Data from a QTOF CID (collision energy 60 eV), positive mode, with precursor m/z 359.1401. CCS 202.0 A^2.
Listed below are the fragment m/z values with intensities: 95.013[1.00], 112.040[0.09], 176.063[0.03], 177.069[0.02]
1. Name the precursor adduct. [M+H]+
2. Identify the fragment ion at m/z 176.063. C14H8+
3. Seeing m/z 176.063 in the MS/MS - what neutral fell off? C8H11N2O3
4. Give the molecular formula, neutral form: C22H18N2O3
5. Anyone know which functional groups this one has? amide; benzene ring; furan; alkyne
6. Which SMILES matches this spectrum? O=C(CCNC(=O)c1ccco1)Nc1cccc(C#Cc2ccccc2)c1
